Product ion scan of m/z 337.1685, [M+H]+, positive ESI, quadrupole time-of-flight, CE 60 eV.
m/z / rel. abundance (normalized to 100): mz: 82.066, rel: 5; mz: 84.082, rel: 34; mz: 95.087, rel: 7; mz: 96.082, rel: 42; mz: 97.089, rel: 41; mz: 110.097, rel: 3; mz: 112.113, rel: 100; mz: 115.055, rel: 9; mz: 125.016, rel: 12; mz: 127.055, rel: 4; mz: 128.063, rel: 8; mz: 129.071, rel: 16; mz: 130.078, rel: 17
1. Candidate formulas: C18H25ClN2O2 (+2.3 ppm), C13H26Cl2N6 (+4.8 ppm), C13H25FN4O3S (-5.7 ppm), C11H24N6O4S (+9.7 ppm); 45 CHNOPSFCl formulas within 10 ppm
2. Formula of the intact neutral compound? C18H25ClN2O2
3. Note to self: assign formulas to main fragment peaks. 130.078 C10H10+, 129.071 C10H9+, 125.016 C7H6Cl+, 115.055 C9H7+, 112.113 C7H14N+, 97.089 C6H11N+, 96.082 C6H10N+, 84.082 C5H10N+
4. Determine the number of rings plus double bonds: 7
5. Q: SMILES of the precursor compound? CC(C)(O)C1CCCN1C(=O)NC1CC(c2ccccc2Cl)C1
6. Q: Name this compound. 2-(2-hydroxypropan-2-yl)-N-[(1r,3r)-3-(2-chlorophenyl)cyclobutyl]pyrrolidine-1-carboxamide
